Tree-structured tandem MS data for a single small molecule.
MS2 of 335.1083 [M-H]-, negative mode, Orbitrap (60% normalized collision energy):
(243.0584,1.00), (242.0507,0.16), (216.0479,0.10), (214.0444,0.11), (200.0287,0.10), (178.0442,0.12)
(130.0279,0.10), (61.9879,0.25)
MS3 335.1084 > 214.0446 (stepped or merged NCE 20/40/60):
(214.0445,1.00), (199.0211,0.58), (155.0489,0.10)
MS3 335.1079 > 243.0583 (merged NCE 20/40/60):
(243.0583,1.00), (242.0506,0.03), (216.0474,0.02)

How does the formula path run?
C17H15N6S- -(C6H6N)-> C11H9N5S-
Based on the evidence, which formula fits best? C17H16N6S. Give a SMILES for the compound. n1c(CC)nc(Nc2cnn(Cc3ccccn3)c2)c2ccsc12.
